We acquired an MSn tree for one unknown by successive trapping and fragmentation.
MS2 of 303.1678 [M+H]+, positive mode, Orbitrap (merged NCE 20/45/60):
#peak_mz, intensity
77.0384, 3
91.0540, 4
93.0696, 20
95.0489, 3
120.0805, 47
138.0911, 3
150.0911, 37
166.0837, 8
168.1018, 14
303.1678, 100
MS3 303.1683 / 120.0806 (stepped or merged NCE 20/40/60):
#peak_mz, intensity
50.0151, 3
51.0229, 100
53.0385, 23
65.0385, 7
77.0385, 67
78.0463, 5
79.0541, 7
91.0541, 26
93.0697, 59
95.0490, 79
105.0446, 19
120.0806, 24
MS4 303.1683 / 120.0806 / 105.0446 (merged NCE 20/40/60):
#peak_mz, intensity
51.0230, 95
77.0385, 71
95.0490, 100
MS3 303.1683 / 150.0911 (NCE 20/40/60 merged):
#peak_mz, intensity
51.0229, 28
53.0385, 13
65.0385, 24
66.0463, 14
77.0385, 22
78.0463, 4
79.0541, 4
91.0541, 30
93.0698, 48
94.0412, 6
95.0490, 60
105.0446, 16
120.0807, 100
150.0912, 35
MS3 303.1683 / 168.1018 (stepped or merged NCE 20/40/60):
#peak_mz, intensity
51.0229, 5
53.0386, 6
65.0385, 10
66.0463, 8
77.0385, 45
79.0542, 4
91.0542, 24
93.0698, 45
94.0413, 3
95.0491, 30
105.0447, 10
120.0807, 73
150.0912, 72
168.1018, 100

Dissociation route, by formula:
C15H22F3N2O+, minus C7H12F3NO gives C8H10N+
C15H22F3N2O+, minus C6H10F3N gives C9H12NO+
- What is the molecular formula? C15H21F3N2O
- Give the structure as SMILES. COc1c(C)cnc(CN2CCC(C(F)(F)F)CC2)c1C
